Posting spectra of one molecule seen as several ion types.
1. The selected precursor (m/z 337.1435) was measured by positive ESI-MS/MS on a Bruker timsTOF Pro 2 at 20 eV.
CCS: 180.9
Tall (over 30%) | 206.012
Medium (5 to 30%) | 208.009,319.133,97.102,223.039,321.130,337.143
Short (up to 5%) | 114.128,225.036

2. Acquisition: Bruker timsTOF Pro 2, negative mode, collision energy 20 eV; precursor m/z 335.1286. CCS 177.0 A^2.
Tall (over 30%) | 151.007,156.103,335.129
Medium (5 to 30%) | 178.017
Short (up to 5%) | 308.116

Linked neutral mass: 336.1362 from 337.1435 as [M+H]+; 336.1359 from 335.1286 as [M-H]-
1. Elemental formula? C16H21ClN4O2
2. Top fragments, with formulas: from the [M-H]- precursor, 178.017 C8H5ClN3-; 156.103 C8H14NO2-
3. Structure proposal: CCC(NC(=O)c1cc(Cl)ccc1-n1cncn1)C(O)C(C)C
4. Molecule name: 5-chloro-N-(4-hydroxy-5-methylhexan-3-yl)-2-(1H-1,2,4-triazol-1-yl)benzamide
